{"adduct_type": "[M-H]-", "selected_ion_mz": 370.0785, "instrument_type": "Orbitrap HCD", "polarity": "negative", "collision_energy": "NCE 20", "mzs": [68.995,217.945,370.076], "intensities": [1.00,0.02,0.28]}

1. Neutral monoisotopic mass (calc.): 371.0857
2. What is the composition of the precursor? C17H10F6N3-
3. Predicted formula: C17H11F6N3
4. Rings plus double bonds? 11
5. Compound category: Organoheterocyclic compounds > Triazines > 1,3,5-triazines
6. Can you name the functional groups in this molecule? benzene ring, trifluoromethyl
7. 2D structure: FC(F)(F)C1(C(F)(F)F)N=C(c2ccccc2)NC(c2ccccc2)=N1
